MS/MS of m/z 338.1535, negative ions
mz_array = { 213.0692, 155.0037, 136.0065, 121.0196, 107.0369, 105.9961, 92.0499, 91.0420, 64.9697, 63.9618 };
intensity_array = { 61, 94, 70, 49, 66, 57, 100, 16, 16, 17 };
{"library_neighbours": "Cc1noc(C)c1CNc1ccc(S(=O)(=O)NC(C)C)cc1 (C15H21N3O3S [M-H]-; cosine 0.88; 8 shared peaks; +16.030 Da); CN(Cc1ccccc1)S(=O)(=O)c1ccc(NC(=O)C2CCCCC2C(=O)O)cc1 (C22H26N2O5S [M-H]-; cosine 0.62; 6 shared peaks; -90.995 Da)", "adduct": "[M-H]-", "formula": "C16H25N3O3S", "fragments": "155.0037 C6H5NO2S-; 107.0369 C6H5NO-; 92.0499 C6H6N-", "smiles": "CC(C)NS(=O)(=O)c1ccc(NC(=O)NC2CCCCC2)cc1", "instrument": "Orbitrap ID-X", "collision_energy": "60% (normalized)"}
